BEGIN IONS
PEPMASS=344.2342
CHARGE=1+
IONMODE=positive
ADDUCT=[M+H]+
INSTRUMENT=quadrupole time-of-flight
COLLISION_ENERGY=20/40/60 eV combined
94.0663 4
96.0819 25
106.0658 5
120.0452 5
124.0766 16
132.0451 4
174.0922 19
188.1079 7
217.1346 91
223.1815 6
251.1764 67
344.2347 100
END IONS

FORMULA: C20H29N3O2
SMILES: N(C(=O)C1CCN(CC(=O)NC2CCCCC2)CC1)c1ccccc1
NAME: 1-[(cyclohexylcarbamoyl)methyl]-N-phenylpiperidine-4-carboxamide
